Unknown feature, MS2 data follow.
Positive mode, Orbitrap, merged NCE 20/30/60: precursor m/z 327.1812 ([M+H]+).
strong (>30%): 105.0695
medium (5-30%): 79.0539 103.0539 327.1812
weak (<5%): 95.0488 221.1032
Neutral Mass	326.1743
Precursor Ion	C18H23N4O2+
Fragments	221.1032 C10H13N4O2+, 105.0695 C8H9+, 103.0539 C8H7+, 79.0539 C6H7+
Formula	C18H22N4O2
Rdbe	10
Groups	amide, aniline nitrogen, benzene ring, morpholine, pyrimidine
Smiles	Cc1ccccc1CN(C)C(=O)c1ccnc(N2CCOCC2)n1
